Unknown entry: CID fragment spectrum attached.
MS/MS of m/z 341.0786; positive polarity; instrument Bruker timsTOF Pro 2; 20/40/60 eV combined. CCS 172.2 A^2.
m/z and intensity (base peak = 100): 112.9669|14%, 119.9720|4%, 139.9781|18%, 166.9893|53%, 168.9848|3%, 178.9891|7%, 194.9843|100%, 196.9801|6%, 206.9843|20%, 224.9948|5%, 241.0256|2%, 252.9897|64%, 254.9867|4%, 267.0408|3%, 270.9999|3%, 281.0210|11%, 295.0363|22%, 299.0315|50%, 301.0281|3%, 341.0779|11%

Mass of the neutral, [M+H]+ basis: 341.0786 - 1.0073 = 340.0713 Da
Of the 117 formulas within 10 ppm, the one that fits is C12H15F3N2O4S (+2.5 ppm, RDBE 5).
Fragment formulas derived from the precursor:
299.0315 C9H10F3N2O4S+, loss of propene (C3H6)
295.0363 C10H10F3N2O3S+, loss of ethanol (C2H6O)
252.9897 C7H4F3N2O3S+, loss of C5H12O
206.9843 C6H2F3N2OS+, loss of C6H14O3
194.9843 C5H2F3N2OS+, loss of C7H14O3
Substructures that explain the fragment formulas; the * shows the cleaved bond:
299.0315 *OCC(=O)Nc1nc(C(=O)OCC)c(C(F)(F)F)s1
295.0363 *C(=O)c1nc(NC(=O)COC(C)C)sc1C(F)(F)F
206.9843 *CC(=O)Nc1nc(*)c(C(F)(F)F)s1
Verdict: CCOC(=O)c1nc(NC(=O)COC(C)C)sc1C(F)(F)F (formula C12H15F3N2O4S).
